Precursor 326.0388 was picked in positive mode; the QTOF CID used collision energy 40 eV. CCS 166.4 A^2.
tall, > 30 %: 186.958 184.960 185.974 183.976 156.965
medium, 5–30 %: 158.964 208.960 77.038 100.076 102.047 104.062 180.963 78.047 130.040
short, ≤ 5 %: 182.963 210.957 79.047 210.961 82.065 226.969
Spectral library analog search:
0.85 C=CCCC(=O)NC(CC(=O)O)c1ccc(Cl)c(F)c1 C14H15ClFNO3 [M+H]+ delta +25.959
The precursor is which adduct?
[M+H]+
Neutral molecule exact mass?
325.0314
Which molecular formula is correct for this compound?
C14H16BrNO3
Do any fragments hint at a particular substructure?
77.038 = phenyl
SMILES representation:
C=CCCC(=O)NC(CC(=O)O)c1ccc(Br)cc1
